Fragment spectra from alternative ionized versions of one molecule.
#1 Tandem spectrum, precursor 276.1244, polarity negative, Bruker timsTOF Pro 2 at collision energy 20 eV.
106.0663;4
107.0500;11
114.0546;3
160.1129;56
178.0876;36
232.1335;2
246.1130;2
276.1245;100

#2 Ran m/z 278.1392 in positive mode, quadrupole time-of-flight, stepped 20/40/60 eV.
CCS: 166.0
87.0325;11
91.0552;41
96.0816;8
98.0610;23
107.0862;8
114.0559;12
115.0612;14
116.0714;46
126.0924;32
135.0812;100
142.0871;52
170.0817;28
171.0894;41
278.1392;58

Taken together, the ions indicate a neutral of 277.1317 from 276.1244 as [M-H]-; 277.1319 from 278.1392 as [M+H]+.
Q: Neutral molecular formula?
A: C15H19NO4
Q: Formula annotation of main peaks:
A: from the [M-H]- precursor, 178.0876 C10H12NO2-; 160.1129 C11H14N-; 107.0500 C7H7O-; 106.0663 C7H8N-
Q: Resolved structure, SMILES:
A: Cc1cccc(OC(C)C(=O)N2CCC(C(=O)O)C2)c1
